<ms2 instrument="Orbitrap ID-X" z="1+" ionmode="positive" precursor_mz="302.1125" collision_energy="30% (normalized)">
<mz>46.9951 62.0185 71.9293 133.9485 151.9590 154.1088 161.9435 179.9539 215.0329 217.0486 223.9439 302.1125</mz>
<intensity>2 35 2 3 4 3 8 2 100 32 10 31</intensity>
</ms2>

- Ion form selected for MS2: [M+H]+
- Interpreted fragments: 217.0486 C13H10FS+; 215.0329 C13H8FS+
- The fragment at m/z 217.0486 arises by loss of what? C3H7N3
- Give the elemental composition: C16H16FN3S
- Functional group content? guanidine, benzene ring, aryl fluoride
- Suggested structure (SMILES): Fc1ccc(Sc2ccccc2CNC2=NCCN2)cc1
